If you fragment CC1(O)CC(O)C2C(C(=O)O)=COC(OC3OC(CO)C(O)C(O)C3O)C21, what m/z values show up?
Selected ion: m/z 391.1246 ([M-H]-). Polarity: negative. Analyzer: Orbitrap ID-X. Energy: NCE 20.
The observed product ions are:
| m/e | rel_int | label |
| --- | --- | --- |
| 89.024 | 3.2 | C3H5O3- |
| 119.034 | 2.0 | C4H7O4- |
| 149.060 | 2.4 | C9H9O2- |
| 167.071 | 6.8 | C9H11O3- |
| 185.081 | 7.2 | C9H13O4- |
| 211.060 | 2.1 | C10H11O5- |
| 229.071 | 12.3 | C10H13O6- |
| 391.124 | 100.0 | C16H23O11- |
